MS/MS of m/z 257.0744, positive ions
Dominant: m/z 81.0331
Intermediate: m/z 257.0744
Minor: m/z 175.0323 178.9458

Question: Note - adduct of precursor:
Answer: [M+H]+
Question: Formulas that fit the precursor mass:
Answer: C14H12N2OS (+0.3 ppm), C10H15ClF2O3 (-2.6 ppm), C12H14FO3P (+2.6 ppm); 10 CHNOPSFCl formulas within 5 ppm
Question: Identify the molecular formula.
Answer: C14H12N2OS
Question: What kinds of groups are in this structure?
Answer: benzene ring; furan; imidazole
Question: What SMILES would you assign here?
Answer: S=c1[nH]cc(-c2ccccc2)n1Cc1ccco1
Question: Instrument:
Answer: Orbitrap ID-X
Question: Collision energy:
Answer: NCE 15
